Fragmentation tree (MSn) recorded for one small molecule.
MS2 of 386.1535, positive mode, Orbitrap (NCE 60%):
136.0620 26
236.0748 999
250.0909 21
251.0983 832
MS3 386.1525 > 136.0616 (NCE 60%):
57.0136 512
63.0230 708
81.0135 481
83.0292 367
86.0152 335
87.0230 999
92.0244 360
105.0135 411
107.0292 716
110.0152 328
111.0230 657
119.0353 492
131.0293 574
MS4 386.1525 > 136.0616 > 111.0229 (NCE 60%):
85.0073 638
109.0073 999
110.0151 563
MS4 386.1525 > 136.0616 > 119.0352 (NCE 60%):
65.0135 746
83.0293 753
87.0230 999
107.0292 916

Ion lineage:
C21H17FN7+ -(C16H11FN2)-> C5H6N5+ -(H3N)-> C5H3N4+
ADDUCT	[M+H]+
FORMULA	C21H16FN7
SMILES	CC(Nc1ncnc2nc[nH]c12)c1cc2ccc(F)cc2nc1-c1ccccn1
